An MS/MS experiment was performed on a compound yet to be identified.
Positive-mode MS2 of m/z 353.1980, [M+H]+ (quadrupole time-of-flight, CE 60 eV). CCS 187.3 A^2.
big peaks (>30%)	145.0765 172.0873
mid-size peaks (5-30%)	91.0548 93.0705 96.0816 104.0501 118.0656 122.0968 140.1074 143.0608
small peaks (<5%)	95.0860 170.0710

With [M+H]+ as the ion type, we get M = 353.1980 - 1.0073 = 352.1907.
Only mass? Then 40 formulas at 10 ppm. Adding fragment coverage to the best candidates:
C17H25FN4O3 -1.0 ppm, 98%
C20H24N4O2 +2.3 ppm, 98%
C13H21FN10O +6.6 ppm, 98%
C17H28N4O2S -7.3 ppm, 98%
Coverage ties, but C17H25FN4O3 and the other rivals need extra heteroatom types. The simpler C20H24N4O2 is right (+2.3 ppm; RDBE 11).
Consistent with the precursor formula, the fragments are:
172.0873 C10H10N3+, loss of C10H15NO2
140.1074 C8H14NO+, loss of C12H11N3O
122.0968 C8H12N+, loss of C12H13N3O2
118.0656 C8H8N+, loss of C12H17N3O2
104.0501 C7H6N+, loss of C13H19N3O2
96.0816 C6H10N+, loss of C14H15N3O2
93.0705 C7H9+, loss of C13H16N4O2
The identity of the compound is CC(=O)N1CCC(CCC(=O)Nc2cnc(-c3ccccc3)nc2)CC1, formula C20H24N4O2.
